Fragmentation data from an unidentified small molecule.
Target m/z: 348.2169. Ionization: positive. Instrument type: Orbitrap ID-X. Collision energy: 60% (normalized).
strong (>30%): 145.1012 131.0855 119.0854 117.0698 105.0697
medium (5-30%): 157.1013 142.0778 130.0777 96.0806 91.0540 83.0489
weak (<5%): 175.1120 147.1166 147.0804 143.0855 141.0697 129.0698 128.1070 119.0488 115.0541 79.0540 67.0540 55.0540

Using [M+H]+, the arithmetic 348.2169 - 1.0073 gives 347.2096 Da for M.
Formula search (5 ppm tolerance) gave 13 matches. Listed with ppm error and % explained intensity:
C20H29NO4 -0.1 ppm, 100%
C14H30N5O3P +2.9 ppm, 53%
C21H30FNS +3.8 ppm, 95%
C21H25N5 -4.0 ppm, 95%
m/z 83.0489 fits C20H29NO4 (as C5H7O+) and rules out C21H25N5.
Chosen: C20H29NO4. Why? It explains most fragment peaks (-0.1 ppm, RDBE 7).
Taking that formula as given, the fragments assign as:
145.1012 C11H13+, loss of C9H17NO4
131.0855 C10H11+, loss of C10H19NO4
119.0854 C9H11+, loss of C11H19NO4
117.0698 C9H9+, loss of C11H21NO4
105.0697 C8H9+, loss of C12H21NO4
Confirmed: C1CN(C(=O)C2(c3ccc(C)cc3)CCOCC2)CCC1(O)COC (C20H29NO4).
